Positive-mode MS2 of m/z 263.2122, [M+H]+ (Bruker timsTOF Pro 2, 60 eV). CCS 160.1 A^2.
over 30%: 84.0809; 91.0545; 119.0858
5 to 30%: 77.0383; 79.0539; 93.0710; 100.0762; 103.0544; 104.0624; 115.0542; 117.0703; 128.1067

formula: C16H26N2O
groups: alcohol, secondary amine, tertiary amine, benzene ring, piperidine
smiles: c1c(C)ccc(CNC2CCCN(CCO)C2)c1C
